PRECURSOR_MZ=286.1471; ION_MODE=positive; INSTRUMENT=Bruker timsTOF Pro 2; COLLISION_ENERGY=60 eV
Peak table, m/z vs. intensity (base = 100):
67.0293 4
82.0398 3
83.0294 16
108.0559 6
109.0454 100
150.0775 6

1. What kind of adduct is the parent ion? [M+H]+
2. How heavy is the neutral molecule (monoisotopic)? 285.1390
3. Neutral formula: C15H16FN5
4. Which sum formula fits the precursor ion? C15H17FN5+
5. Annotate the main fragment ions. 150.0775 C6H8N5+, 109.0454 C7H6F+
6. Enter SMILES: n1c(C)cc(NC(C)Cc2ccc(F)cc2)n2ncnc12
